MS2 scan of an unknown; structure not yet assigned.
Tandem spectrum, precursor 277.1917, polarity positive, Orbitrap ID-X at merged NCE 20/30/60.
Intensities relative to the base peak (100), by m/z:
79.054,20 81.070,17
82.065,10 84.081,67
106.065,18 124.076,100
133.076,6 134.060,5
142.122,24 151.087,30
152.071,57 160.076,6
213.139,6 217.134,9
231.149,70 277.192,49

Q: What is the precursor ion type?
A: [M+H]+
Q: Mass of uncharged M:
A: 276.1838
Q: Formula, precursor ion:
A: C16H25N2O2+
Q: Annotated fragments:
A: 231.149 C14H19N2O+, 124.076 C7H10NO+, 84.081 C5H10N+
Q: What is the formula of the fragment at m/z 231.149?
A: C14H19N2O+
Q: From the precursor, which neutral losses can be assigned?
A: C2H6O (ethanol) to 231.149
Q: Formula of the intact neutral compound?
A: C16H24N2O2
Q: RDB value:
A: 6
Q: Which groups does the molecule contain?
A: amide, pyridine
Q: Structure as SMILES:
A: O(CC)C1CCCCC1NC(=O)c1ncc(C)cc1C
